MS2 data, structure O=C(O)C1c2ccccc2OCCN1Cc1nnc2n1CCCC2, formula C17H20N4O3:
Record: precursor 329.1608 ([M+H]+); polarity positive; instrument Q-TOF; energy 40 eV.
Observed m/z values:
Strong: m/z 206.082 [C11H12NO3+]	178.087 [C10H12NO2+]	136.088 [C7H10N3+]	124.088 [C6H10N3+]
Medium: m/z 148.077 [C9H10NO+]	133.029 [C8H5O2+]
Weak: m/z 283.153 [C16H19N4O+]	162.092 [C10H12NO+]	154.098	146.061 [C9H8NO+]	138.104 [C7H12N3+]	131.050 [C9H7O+]
Ion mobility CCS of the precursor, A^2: 175.7
